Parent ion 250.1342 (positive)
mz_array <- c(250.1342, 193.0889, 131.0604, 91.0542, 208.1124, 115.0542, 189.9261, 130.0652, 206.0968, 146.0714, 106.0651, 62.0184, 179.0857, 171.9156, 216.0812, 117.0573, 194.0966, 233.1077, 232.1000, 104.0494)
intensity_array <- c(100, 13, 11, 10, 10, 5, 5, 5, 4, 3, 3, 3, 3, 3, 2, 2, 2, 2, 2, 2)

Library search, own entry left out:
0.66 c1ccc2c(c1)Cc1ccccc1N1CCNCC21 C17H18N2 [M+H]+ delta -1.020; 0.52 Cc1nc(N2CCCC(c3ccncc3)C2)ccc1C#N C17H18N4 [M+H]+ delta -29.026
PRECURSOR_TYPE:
[M+H]+
Molecular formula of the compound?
C16H15N3
Assigned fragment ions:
208.1124 C15H14N+, 206.0968 C15H12N+, 193.0889 C14H11N+, 146.0714 C8H8N3+, 131.0604 C8H7N2+, 130.0652 C9H8N+, 115.0542 C9H7+, 91.0542 C7H7+
Structurally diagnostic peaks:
91.0542 = benzyl/tropylium
Which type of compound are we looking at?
Benzazepines / Dibenzazepines
Which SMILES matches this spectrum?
NC1=NCC2c3ccccc3Cc3ccccc3N12
Common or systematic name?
epinastine
Which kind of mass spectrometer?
Orbitrap ID-X
Energy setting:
stepped or merged NCE 20/60
